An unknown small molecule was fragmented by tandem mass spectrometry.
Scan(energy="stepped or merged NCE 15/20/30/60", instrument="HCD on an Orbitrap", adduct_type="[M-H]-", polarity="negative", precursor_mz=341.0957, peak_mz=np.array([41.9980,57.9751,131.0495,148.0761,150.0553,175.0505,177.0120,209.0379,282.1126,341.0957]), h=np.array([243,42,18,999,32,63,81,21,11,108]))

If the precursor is [M-H]-, then M = 341.0957 + 1.0073 = 342.1030 Da.
Accurate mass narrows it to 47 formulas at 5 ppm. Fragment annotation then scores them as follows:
C12H19N6O2PS +0.6 ppm, 99%
C11H15FN8O2S +2.1 ppm, 99%
C18H18N2O3S -2.4 ppm, 100%
The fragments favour C18H18N2O3S (-2.4 ppm; RDBE 11).
Assign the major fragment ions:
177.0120 C8H5N2OS-, loss of C10H12O2
150.0553 C8H8NO2-, loss of C10H9NOS
148.0761 C9H10NO-, loss of C9H7NO2S
57.9751 CNS-, loss of C17H17NO3
41.9980 CNO-, loss of C17H17NO2S; cyanate
Correct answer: c1ccc(C(=O)OC)c(NC(=S)NC(=O)CCc2ccccc2)c1 with formula C18H18N2O3S
Heads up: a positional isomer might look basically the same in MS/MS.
